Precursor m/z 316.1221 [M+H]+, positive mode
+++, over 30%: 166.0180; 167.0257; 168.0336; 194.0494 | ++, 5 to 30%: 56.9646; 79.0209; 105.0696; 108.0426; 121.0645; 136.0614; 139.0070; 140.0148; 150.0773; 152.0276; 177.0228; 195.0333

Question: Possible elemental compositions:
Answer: C13H19FN3O3P (+0.1 ppm), C15H17N5OS (-1.8 ppm), C14H21NO5S (+2.5 ppm), C17H18ClN3O (+3.1 ppm), C12H23F2NO2S2 (+3.2 ppm); 18 CHNOPSFCl formulas within 5 ppm
Question: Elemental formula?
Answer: C15H17N5OS
Question: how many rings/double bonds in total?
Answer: 10
Question: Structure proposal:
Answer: Cc1ccc(OCCSc2nc3ncnc(N)c3[nH]2)cc1C
Question: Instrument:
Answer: Orbitrap ID-X
Question: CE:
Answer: NCE 60%
